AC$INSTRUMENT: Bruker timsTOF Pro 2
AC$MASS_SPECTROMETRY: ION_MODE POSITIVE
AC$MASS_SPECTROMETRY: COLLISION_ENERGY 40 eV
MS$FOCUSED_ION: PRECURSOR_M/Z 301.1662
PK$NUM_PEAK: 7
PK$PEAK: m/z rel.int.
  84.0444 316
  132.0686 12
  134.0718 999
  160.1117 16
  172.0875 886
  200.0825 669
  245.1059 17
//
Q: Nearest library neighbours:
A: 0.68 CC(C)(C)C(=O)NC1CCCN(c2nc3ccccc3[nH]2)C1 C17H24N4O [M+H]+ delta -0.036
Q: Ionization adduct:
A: [M+H]+
Q: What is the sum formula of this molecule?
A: C16H20N4O2
Q: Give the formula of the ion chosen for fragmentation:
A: C16H21N4O2+
Q: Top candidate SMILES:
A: CC(C)(C)n1c(NC(=O)C2CCC(=O)N2)nc2ccccc21
